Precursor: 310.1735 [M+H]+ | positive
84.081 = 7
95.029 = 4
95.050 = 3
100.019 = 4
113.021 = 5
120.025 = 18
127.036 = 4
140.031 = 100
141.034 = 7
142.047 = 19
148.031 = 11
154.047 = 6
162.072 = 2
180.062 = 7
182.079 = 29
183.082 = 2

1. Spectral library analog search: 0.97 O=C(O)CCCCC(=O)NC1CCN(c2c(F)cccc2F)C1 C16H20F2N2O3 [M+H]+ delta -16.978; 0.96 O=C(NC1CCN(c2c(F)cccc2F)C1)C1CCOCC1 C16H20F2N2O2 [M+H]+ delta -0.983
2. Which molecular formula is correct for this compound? C16H21F2N3O
3. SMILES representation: NC1CCCC1C(=O)NC1CCN(c2c(F)cccc2F)C1
4. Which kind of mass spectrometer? Bruker timsTOF Pro 2
5. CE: 60 eV
